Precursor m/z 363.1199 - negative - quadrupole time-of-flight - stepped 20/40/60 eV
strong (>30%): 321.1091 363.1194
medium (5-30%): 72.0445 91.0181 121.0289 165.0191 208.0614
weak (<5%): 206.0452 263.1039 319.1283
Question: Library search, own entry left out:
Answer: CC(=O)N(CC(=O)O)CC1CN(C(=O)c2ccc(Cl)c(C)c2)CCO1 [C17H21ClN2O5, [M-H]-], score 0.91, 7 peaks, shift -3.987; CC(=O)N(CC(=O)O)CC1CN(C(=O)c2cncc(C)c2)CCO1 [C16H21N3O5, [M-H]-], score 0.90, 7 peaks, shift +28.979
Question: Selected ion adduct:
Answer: [M-H]-
Question: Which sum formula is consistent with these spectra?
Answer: C17H20N2O7
Question: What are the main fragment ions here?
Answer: 321.1091 C15H17N2O6-, 263.1039 C13H15N2O4-, 208.0614 C10H10NO4-, 121.0289 C7H5O2-, 91.0181 C6H3O-, 72.0445 C3H6NO-
Question: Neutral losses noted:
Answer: C2H2O (ketene) to 321.1091
Question: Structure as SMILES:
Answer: CC(=O)N(CC(=O)O)CC1CN(C(=O)c2ccc3c(c2)OCO3)CCO1
